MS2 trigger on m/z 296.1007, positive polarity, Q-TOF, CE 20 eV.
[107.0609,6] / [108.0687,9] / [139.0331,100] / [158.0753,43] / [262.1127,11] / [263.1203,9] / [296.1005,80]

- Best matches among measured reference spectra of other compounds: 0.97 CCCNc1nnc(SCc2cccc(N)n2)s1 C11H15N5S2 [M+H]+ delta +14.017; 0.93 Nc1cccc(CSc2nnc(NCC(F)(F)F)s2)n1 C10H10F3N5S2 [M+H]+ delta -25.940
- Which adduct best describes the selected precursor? [M+H]+
- neutral_monoisotopic_mass: 295.0925
- Possible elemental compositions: C9H18N3O6P (+0.3 ppm), C13H23Cl2NS (+2.0 ppm), C12H17N5S2 (+3.0 ppm), C9H15F2N5O2S (+6.7 ppm), C9H18F4NO3P (-8.9 ppm); 35 CHNOPSFCl formulas within 10 ppm
- Proposed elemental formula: C12H17N5S2
- SMILES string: CC(C)CNc1nnc(SCc2cccc(N)n2)s1
